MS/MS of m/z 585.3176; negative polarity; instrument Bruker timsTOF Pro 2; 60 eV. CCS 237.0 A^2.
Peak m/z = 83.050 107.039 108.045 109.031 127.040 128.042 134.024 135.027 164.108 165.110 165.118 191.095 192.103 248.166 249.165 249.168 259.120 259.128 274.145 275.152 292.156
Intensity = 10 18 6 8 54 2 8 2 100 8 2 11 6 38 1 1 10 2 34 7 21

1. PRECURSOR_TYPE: [2M-H]-
2. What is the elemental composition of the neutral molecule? C16H23NO4
3. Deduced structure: c1c(NC(=O)CC(C)(C)C(=O)O)cccc1OC(C)CC
